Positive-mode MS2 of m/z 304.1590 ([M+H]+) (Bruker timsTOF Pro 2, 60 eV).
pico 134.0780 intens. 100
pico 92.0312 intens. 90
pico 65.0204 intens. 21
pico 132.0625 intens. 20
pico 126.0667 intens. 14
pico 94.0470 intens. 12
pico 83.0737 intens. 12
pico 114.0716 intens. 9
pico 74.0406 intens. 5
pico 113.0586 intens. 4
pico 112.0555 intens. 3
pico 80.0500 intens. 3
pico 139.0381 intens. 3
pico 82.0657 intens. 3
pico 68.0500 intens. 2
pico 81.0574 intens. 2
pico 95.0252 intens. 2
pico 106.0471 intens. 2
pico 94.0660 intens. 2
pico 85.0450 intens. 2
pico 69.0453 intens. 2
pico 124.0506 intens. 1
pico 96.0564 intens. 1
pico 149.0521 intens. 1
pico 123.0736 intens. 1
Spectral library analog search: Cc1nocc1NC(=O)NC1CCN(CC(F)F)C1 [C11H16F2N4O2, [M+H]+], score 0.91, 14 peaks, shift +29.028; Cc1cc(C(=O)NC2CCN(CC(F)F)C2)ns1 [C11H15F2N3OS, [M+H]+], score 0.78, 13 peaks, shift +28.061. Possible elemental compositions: C15H21N5S (-0.1 ppm), C12H19F2N5O2 (+3.4 ppm), C12H22FN5OS (-3.9 ppm); 20 CHNOPSFCl formulas within 10 ppm. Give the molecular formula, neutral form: C12H19F2N5O2. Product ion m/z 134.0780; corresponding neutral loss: C6H10N4O2. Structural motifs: methoxy, tertiary amine, urea, pyrrolidine, pyrazole. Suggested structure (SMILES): COc1nn(C)cc1NC(=O)NC1CCN(CC(F)F)C1.
